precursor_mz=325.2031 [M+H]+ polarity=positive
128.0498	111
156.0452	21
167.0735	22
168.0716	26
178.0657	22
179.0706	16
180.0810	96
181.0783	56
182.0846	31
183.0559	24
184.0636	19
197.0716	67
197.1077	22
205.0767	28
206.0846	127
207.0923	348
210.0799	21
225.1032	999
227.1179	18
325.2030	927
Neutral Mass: 324.1950
Candidate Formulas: C19H24N4O (+2.5 ppm), C17H29N2O2P (-2.6 ppm), C14H24F4N4 (+6.5 ppm); 24 CHNOPSFCl formulas within 10 ppm
Formula: C19H24N4O
Fragments: 225.1032 C14H13N2O+; 207.0923 C14H11N2+; 206.0846 C14H10N2+; 197.0716 C12H9N2O+; 182.0846 C12H10N2+; 181.0783 C12H9N2+; 180.0810 C13H10N+; 128.0498 C9H6N+
Rdbe: 10
Smiles: O=C(c1cc2ccccc2nc1N1CCCC1)N1CCCNCC1
Name: 3-(1,4-diazepane-1-carbonyl)-2-(pyrrolidin-1-yl)quinoline
Instrument: Bruker timsTOF Pro 2
Collision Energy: 20/40/60 eV combined
Ccs: 178.1
